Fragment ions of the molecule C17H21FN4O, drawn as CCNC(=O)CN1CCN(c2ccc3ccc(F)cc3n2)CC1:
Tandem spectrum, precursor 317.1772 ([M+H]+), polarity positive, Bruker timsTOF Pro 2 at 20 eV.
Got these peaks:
155.1183 (int. 0.04) "C8H15N2O+"
189.0828 (int. 0.98) "C11H10FN2+"
215.0981 (int. 0.06) "C13H12FN2+"
218.1091 (int. 0.03) "C12H13FN3+"
244.1248 (int. 0.17) "C14H15FN3+"
317.1777 (int. 1.00) "C17H22FN4O+"
Ion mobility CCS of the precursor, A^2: 172.4
